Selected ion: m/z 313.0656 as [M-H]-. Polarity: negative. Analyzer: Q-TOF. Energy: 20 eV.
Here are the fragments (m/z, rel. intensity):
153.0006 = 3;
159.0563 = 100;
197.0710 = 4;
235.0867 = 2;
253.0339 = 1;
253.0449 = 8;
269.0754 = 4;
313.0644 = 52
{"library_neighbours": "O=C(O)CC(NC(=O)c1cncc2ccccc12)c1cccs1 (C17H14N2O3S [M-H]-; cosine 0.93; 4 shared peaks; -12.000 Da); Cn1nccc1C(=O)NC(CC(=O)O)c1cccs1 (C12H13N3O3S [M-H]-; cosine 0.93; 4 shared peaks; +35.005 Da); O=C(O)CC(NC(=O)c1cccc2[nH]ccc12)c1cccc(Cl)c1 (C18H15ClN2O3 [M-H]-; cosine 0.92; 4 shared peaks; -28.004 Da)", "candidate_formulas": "C8H16ClFN6O2S (+0.2 ppm), C16H14N2O3S (+1.2 ppm), C12H18F3O2PS (+3.7 ppm), C13H12F2N2O5 (+4.6 ppm); 67 CHNOPSFCl formulas within 10 ppm", "formula": "C16H14N2O3S", "neutral_losses": "CO2 (carbon dioxide) to 269.0754; C2H4O2 (acetic acid) to 253.0449", "smiles": "O=C(O)CC(NC(=O)c1ccc2cc[nH]c2c1)c1cccs1"}
